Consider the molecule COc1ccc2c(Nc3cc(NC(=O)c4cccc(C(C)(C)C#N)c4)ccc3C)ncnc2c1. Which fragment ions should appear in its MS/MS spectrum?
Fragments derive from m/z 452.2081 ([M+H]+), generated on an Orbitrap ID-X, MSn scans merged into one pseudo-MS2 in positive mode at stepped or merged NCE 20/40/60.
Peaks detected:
intense (>30%): 115.054 [C9H7+]	156.044 [C10H6NO+]	172.076 [C11H10NO+]	220.087 [C14H10N3+]	221.095	264.113 [C16H14N3O+]	436.177 [C26H22N5O2+]. moderate (5-30%): 89.039 [C7H5+]	91.054 [C7H7+]	145.065 [C10H9O+]	249.090	452.209 [C27H26N5O2+].
